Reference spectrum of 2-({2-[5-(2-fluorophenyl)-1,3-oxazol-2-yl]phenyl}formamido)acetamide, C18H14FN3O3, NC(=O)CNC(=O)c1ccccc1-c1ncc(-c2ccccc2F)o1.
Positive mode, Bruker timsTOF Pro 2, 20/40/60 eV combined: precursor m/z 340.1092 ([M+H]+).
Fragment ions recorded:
mz|Int.|assignment
266.0619|1.00|C16H9FNO2+
104.0265|0.26|
105.0339|0.07|C7H5O+
76.0317|0.05|
123.0252|0.04|
323.0843|0.04|C18H12FN2O3+
183.0612|0.03|
212.0627|0.03|
190.0654|0.02|C14H8N+
340.1100|0.02|C18H15FN3O3+
295.0884|0.02|C17H12FN2O2+
211.0563|0.02|
